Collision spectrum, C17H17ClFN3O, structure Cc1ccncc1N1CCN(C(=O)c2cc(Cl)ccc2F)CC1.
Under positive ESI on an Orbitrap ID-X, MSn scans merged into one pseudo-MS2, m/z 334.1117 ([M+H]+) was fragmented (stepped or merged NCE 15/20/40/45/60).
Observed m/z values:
74.015/54 94.021/24 [C6H3F+] 108.984/142 [C6H2Cl+] 111.024/25 121.076/23 [C7H9N2+] 128.990/32 [C6H3ClF+] 135.092/33 [C8H11N2+] 147.001/28 156.985/999 [C7H3ClFO+] 334.111/663 [C17H18ClFN3O+]
